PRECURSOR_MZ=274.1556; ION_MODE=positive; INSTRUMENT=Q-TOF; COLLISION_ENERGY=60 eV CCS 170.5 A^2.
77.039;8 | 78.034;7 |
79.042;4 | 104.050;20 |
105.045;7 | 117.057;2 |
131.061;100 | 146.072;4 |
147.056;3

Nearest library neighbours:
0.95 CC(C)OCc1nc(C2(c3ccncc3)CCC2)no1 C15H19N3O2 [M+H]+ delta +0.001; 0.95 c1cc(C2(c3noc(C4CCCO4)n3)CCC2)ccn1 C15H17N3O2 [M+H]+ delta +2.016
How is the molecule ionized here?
[M+H]+
Candidate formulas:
C15H19N3O2 (+2.2 ppm), C13H24NO3P (-3.9 ppm), C10H19F4N3O (+7.0 ppm), C8H16FN9O (+7.8 ppm); 12 CHNOPSFCl formulas within 10 ppm
What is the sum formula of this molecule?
C15H19N3O2
Assigned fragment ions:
147.056 C8H7N2O+, 146.072 C8H8N3+, 131.061 C8H7N2+, 105.045 C6H5N2+, 104.050 C7H6N+, 79.042 C5H5N+, 78.034 C5H4N+
Which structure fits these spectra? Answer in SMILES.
CCC(OC)c1nc(C2(c3ccncc3)CCC2)no1
